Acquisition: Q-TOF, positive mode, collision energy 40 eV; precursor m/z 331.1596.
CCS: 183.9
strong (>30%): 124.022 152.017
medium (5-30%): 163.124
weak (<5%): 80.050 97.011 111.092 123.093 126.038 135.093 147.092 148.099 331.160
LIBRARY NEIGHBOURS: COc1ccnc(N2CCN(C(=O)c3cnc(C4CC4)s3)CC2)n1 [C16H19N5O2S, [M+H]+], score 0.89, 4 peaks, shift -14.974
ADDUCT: [M+H]+
NEUTRAL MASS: 330.1514
FORMULA: C17H22N4OS
PRECURSOR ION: C17H23N4OS+
NAME: 2-cyclopropyl-5-[2-(1,3,5-trimethyl-1H-pyrazol-4-yl)pyrrolidine-1-carbonyl]-1,3-thiazole
SMILES: Cc1nn(C)c(C)c1C1CCCN1C(=O)c1cnc(C2CC2)s1
